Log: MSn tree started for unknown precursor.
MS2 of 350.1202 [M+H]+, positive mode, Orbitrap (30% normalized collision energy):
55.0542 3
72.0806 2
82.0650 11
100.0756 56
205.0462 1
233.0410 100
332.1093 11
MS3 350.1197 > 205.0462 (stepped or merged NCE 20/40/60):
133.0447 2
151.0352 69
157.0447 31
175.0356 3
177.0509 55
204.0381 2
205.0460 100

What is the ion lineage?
C18H18F2NO4+ -(C6H11NO3)-> C12H7F2O+
FORMULA	C18H17F2NO4
SMILES	O=C(c1cc(F)c(Oc2ccccc2)c(F)c1)N1CC(O)CC1CO
